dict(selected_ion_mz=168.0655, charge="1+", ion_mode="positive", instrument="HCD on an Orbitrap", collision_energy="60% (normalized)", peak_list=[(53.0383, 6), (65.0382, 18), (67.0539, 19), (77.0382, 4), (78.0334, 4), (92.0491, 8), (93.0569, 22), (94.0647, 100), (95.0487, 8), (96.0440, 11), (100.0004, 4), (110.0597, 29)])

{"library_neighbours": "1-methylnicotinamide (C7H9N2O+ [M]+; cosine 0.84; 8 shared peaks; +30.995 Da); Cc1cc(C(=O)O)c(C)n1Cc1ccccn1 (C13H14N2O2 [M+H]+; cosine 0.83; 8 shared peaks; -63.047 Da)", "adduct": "[M+H]+", "formula": "C8H9NO3", "smiles": "Cc1ccn(CC(=O)O)c(=O)c1"}
